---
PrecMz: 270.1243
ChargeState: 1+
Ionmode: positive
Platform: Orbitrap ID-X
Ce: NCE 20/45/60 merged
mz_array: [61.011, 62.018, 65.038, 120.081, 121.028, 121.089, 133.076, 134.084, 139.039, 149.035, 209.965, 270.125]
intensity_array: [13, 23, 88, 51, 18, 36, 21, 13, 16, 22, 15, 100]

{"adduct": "[M+H]+", "precursor_ion": "C15H16N3O2+", "fragments": "149.035 C7H5N2O2+, 133.076 C8H9N2+, 121.089 C8H11N+, 121.028 C7H5O2+, 120.081 C8H10N+", "formula": "C15H15N3O2", "rdbe": "10", "class": "Organoheterocyclic compounds > Azobenzenes", "groups": "carboxylic acid, aniline nitrogen, benzene ring", "smiles": "CN(C)c1ccc(N=Nc2ccc(C(=O)O)cc2)cc1"}
